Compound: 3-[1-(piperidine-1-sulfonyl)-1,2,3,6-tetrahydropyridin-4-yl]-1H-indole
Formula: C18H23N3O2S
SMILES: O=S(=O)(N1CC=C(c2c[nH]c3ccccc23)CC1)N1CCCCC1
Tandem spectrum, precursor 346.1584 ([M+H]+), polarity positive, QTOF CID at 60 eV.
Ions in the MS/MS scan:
over 30%: m/z 84.0808 [C5H10N+], 167.0735 [C12H9N+], 182.0943
5 to 30%: m/z 117.0575 [C8H7N+], 130.0661 [C9H8N+], 154.0652 [C11H8N+], 155.0719, 170.0968 [C12H12N+]
